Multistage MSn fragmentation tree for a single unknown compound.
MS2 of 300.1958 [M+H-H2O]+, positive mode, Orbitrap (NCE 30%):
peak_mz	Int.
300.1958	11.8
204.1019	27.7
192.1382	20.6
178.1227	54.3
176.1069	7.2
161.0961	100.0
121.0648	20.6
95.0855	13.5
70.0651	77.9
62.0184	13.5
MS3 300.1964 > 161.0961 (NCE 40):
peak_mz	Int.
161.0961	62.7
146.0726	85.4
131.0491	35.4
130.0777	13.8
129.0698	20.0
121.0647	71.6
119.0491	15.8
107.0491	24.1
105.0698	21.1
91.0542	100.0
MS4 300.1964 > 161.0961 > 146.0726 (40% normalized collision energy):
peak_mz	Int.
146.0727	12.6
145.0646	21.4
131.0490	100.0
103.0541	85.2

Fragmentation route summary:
C19H26NO2+ -(C8H13NO)-> C11H13O+ -(CH3)-> C10H10O+
{"formula": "C19H27NO3", "smiles": "COc1ccccc1C1CCCN1C(=O)CC1(O)CCCCC1"}
